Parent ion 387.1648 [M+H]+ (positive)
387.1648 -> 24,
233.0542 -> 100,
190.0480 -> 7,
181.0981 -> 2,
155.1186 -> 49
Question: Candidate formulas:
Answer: C20H23FN4OS (-0.4 ppm), C22H27ClN2S (-2.1 ppm), C17H21F3N4O3 (+2.5 ppm); 107 CHNOPSFCl formulas within 10 ppm
Question: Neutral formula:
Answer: C17H21F3N4O3
Question: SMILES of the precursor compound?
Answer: O=C1CC2(CCN(C(=O)NCc3cccc(OCC(F)(F)F)n3)CC2)CN1
Question: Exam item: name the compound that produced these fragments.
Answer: 3-oxo-N-{[6-(2,2,2-trifluoroethoxy)pyridin-2-yl]methyl}-2,8-diazaspiro[4.5]decane-8-carboxamide
Question: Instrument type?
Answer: Bruker timsTOF Pro 2
Question: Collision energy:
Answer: 20 eV
Question: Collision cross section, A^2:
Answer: 186.4
